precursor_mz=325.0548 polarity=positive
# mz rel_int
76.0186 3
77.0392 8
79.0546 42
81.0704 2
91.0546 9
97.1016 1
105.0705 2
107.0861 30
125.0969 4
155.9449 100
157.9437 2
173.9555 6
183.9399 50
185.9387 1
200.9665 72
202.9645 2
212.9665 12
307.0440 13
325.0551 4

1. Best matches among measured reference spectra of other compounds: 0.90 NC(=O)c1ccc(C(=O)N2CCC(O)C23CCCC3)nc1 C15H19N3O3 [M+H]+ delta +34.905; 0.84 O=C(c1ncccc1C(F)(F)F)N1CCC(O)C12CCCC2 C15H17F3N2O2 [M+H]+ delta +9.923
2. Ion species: [M+H]+
3. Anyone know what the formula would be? C14H17BrN2O2
4. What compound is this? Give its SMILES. O=C(c1ncccc1Br)N1CCC(O)C12CCCC2
5. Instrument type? Bruker timsTOF Pro 2
6. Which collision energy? stepped 20/40/60 eV
7. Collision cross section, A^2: 159.6
